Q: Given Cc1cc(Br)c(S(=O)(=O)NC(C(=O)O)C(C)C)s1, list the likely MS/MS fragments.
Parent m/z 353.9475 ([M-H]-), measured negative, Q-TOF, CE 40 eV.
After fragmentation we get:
• "77.9647","27" (NO2S-)
• "78.9180","57" (Br-)
• "174.9222","100" (C5H4BrS-)
• "253.8959","46" (C5H5BrNO2S2-)
